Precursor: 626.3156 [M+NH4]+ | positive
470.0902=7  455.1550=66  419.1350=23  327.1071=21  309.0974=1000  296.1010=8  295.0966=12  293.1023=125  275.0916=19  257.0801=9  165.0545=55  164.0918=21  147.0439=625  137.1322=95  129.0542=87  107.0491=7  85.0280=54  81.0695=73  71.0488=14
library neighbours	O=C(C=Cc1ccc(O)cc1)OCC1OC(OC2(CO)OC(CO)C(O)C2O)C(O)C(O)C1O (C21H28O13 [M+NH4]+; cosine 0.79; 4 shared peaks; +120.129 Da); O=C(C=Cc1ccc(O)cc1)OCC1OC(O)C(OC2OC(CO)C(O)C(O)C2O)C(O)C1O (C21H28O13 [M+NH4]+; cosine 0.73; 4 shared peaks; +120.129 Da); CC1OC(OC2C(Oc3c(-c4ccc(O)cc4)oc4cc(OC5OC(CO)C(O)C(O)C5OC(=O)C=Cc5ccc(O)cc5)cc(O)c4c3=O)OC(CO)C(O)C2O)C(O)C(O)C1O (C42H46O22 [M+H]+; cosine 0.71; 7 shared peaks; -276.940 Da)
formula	C31H44O12
fragments	455.1550 C21H27O11+; 309.0974 C15H17O7+; 293.1023 C15H17O6+; 165.0545 C9H9O3+; 147.0439 C9H7O2+; 137.1322 C10H17+; 129.0542 C6H9O3+; 81.0695 C6H9+
diagnostic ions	147.0439 = coumaroyl acylium
class	Prenol lipids / Terpene glycosides
name	ligurobustoside C
smiles	CC(C)=CCCC(C)=CCOC1OC(CO)C(OC(=O)C=Cc2ccc(O)cc2)C(OC2OC(C)C(O)C(O)C2O)C1O
instrument	Orbitrap ID-X
collision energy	15% (normalized)
